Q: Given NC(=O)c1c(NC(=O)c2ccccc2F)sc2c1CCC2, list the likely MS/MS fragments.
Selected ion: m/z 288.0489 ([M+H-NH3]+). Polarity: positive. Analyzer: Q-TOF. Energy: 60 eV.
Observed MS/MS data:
# m/z | intensity | ion
74.015 | 10 | C6H2+
75.023 | 24 | C6H3+
95.029 | 100 | C6H4F+
123.024 | 67 | C7H4FO+
